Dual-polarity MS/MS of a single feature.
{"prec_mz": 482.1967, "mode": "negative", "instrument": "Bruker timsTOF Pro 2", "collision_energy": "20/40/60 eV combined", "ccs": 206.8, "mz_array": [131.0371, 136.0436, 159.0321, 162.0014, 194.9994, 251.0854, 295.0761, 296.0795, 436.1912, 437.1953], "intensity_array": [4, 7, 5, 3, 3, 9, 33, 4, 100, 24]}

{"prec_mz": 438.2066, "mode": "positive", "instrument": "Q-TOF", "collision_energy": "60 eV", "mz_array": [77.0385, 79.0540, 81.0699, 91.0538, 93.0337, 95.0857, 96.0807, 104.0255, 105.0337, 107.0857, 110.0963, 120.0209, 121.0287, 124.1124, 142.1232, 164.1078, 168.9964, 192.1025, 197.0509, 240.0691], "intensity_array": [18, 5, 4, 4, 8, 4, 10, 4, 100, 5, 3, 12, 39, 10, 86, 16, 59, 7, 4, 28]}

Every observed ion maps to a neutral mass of 437.1985 from 482.1967 as [M+HCOO]-, 437.1993 from 438.2066 as [M+H]+.
FORMULA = C21H31N3O5S
FRAGMENTS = from the [M+H]+ precursor, 240.0691 C11H14NO3S+, 168.9964 C7H5O3S+, 142.1232 C8H16NO+, 121.0287 C7H5O2+, 105.0337 C7H5O+
SMILES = CCN(CC)S(=O)(=O)c1cccc(C(=O)NCC(=O)N2CCCC3COCCC32)c1
NAME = 3-(diethylsulfamoyl)-N-(2-{octahydro-1H-pyrano[4,3-b]pyridin-1-yl}-2-oxoethyl)benzamide
